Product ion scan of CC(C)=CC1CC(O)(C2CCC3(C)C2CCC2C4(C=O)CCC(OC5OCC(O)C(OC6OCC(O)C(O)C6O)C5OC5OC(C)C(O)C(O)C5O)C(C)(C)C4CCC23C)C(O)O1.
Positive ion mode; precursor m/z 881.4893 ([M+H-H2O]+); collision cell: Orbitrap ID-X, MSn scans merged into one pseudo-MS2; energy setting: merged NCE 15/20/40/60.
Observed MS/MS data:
81.0696	18
91.0539	17
93.0696	22
95.0853	19
105.0696	34
107.0853	13
119.0848	12
121.1009	14
145.1008	11
159.1163	11
199.1480	22
201.1636	47
279.1069	15
295.2416	13
311.2368	30
313.2525	100
323.2373	23
371.2573	24
435.3254	42
453.3362	79
